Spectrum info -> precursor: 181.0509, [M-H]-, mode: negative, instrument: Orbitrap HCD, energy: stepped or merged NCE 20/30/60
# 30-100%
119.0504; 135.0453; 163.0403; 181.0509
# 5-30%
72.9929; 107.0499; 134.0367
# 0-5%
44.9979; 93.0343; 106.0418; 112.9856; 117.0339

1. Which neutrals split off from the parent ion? H2O (water) to 163.0403; CH2O2 (formic acid (or H2O + CO)) to 135.0453
2. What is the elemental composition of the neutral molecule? C9H10O4
3. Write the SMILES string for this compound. O=C(O)C(O)Cc1ccc(O)cc1
4. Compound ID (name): (+-)-3-(4-Hydroxyphenyl)lactic acid
5. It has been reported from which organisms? Homo sapiens
